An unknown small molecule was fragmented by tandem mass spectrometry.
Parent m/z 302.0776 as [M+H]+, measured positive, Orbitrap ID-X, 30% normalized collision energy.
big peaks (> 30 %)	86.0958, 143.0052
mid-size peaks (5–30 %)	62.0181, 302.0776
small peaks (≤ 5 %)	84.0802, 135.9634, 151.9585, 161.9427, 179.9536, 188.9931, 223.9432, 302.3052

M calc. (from [M+H]+): 302.0776 - 1.0073 = 301.0703 Da
23 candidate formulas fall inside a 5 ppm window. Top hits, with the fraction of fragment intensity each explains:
C14H17ClFNOS -0.1 ppm, 95%
C13H17FNO2PS +0.5 ppm, 95%
C12H13F2N3O2S +2.2 ppm, 95%
C10H18F2NO3PS -3.3 ppm, 95%
Equally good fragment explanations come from C14H17ClFNOS and C12H13F2N3O2S. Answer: C14H17ClFNOS, with -0.1 ppm error and RDBE 6.
Product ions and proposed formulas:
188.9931 C8H7ClFS+, loss of C6H11NO
143.0052 C7H5ClF+, loss of C7H13NOS
86.0958 C5H12N+, loss of C9H6ClFOS
62.0181 C2H6S+, loss of C12H12ClFNO
Identified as O=C(CSCc1c(F)cccc1Cl)N1CCCCC1 (molecular formula C14H17ClFNOS).
